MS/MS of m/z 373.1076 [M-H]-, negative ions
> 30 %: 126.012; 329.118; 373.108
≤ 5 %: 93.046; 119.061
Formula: C18H19ClN4O3
Groups: carboxylic acid, amide, tertiary amine, benzene ring, pyridine, piperazine, aryl chloride
Smiles: O=C(CN1CCN(c2cccc(C(=O)O)n2)CC1)Nc1ccc(Cl)cc1
Instrument: Bruker timsTOF Pro 2
Collision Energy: 20/40/60 eV combined
Ccs: 188.2
